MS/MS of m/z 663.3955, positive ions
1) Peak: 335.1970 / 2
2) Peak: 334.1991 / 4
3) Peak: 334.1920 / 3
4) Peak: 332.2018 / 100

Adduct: [2M+H]+
Formula: C15H29N3O3S
Rdbe: 3
Instrument: Bruker timsTOF Pro 2
Collision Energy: 20 eV
Ccs: 253.5
